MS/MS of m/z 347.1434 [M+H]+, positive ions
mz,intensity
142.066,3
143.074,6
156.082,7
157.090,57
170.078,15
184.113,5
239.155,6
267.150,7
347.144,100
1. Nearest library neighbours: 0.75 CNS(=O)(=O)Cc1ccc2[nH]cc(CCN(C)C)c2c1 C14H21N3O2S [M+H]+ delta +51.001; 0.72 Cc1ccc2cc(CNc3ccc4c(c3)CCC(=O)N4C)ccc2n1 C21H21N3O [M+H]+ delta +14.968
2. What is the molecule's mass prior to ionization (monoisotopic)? 346.1351
3. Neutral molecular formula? C18H22N2O3S
4. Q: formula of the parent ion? C18H23N2O3S+
5. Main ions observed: 267.150 C17H19N2O+; 239.155 C16H19N2+; 143.074 C10H9N+; 142.066 C10H8N+
6. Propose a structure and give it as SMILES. Cc1ccc2cc(C(=O)N3CCCCC3CS(C)(=O)=O)ccc2n1
7. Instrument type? Bruker timsTOF Pro 2
8. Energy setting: stepped 20/40/60 eV
9. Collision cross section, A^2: 183.4
